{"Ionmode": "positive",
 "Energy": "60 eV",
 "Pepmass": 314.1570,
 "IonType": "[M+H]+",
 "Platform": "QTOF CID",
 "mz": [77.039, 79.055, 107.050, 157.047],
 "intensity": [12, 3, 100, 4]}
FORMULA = C16H21F2NO3
PRECURSOR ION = C16H22F2NO3+
FRAGMENTS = 157.047 C8H7F2O+
GROUPS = tertiary amine; benzene ring; morpholine
SMILES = FC(F)Oc1ccc(CN2CCOC3(CCOCC3)C2)cc1
NAME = 4-{[4-(difluoromethoxy)phenyl]methyl}-1,9-dioxa-4-azaspiro[5.5]undecane
